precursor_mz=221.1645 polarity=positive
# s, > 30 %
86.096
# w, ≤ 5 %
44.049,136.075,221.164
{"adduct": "[M+H]+", "candidate_formulas": "C13H20N2O (-1.5 ppm)", "formula": "C13H20N2O", "class": "Amino acids, peptides, and analogues", "name": "prilocaine", "smiles": "CC(NCCC)C(=O)Nc1ccccc1C", "instrument": "Orbitrap ID-X", "collision_energy": "NCE 20%"}
